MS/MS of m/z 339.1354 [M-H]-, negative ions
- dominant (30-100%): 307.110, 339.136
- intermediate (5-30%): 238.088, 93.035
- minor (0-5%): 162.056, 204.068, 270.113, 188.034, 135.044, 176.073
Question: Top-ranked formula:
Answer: C19H20N2O4
Question: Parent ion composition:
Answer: C19H19N2O4-
Question: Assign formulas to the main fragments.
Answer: 307.110 C18H15N2O3-, 238.088 C15H12NO2-, 204.068 C11H10NO3-, 162.056 C9H8NO2-, 93.035 C6H5O-
Question: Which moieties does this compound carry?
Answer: amide, lactam, methoxy, benzene ring
Question: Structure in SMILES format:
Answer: COCC(NC(=O)c1ccc2c(c1)C(=O)NCCO2)c1ccccc1
Question: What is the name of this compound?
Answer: N-(2-methoxy-1-phenylethyl)-5-oxo-2,3,4,5-tetrahydro-1,4-benzoxazepine-7-carboxamide
Question: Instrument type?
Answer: Bruker timsTOF Pro 2
Question: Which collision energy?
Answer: stepped 20/40/60 eV
Question: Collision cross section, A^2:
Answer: 190.1
